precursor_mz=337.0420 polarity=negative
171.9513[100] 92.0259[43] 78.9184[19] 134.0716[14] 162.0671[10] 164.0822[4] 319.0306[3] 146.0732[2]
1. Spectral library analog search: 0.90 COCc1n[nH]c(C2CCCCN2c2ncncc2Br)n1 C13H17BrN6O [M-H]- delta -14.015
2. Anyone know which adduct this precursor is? [M-H]-
3. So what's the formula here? C12H15BrN6O
4. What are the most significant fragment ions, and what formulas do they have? 171.9513 C4H3BrN3-; 162.0671 C8H8N3O-; 134.0716 C7H8N3-; 92.0259 C4H2N3-; 78.9184 Br-
5. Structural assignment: C1C(c2nnc[nH]2)CC(CNc2ncncc2Br)C1O
6. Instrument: Bruker timsTOF Pro 2
7. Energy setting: 40 eV
8. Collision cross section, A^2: 166.8
